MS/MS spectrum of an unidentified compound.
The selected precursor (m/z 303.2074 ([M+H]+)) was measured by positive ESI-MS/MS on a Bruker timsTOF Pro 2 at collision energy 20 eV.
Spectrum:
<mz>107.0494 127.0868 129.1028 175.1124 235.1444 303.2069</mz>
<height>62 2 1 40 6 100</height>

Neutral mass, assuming [M+H]+: 303.2074 - 1.0073 = 302.2001 Da.
Within 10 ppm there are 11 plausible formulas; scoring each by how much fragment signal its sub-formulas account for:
C18H26N2O2 +2.3 ppm, 100%
C13H27ClN6 +5.1 ppm, 100%
C11H23FN8O +7.4 ppm, 100%
C13H24F2N6 -9.7 ppm, 94%
The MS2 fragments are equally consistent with C18H26N2O2 and with C13H27ClN6; C18H26N2O2 is the formula (+2.3 ppm, RDBE 7).
Diagnostic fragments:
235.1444 C13H19N2O2+, loss of C5H8
175.1124 C12H15O+, loss of C6H12N2O
107.0494 C7H7O+, loss of C11H20N2O
Conclusion: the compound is CC1CN(Cc2ccccc2OC2CCCC2)CC1C(N)=O, formula C18H26N2O2.
